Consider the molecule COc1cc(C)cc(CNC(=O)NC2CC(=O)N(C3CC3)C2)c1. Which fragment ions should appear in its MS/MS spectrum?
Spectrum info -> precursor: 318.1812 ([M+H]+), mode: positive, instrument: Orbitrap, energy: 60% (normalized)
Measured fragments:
(135.080, 65)[C9H11O+] (124.075, 37)[C7H10NO+] (105.069, 10)[C8H9+] (96.080, 100)[C6H10N+] (96.044, 4)[C5H6NO+] (91.054, 4)[C7H7+] (82.065, 15)[C5H8N+] (79.054, 12)[C6H7+] (69.070, 9) (68.049, 26)[C4H6N+] (56.049, 61)[C3H6N+] (41.038, 4)[C3H5+]
